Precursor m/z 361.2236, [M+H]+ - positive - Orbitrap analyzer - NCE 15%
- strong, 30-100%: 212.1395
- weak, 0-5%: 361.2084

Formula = C19H28N4O3
Fragments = 212.1395 C10H18N3O2+
Groups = amide; methoxy; tertiary amine; urea; benzene ring; piperidine
Smiles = COc1cccc2c1CN(C(=O)NC1CCN(CC(=O)N(C)C)CC1)C2
